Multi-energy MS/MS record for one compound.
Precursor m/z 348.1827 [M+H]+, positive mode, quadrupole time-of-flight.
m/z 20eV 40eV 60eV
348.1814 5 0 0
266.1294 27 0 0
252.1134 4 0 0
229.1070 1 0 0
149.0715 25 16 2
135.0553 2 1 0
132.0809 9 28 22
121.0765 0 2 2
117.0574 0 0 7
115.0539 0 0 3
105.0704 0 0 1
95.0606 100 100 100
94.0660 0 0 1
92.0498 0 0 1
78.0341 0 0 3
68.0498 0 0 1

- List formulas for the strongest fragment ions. 266.1294 C16H16N3O+, 149.0715 C8H9N2O+, 95.0606 C5H7N2+
- what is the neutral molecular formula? C20H21N5O
- Any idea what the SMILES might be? CN(Cc1cnn(C)c1)c1ncccc1C(=O)N1CCc2ccccc21
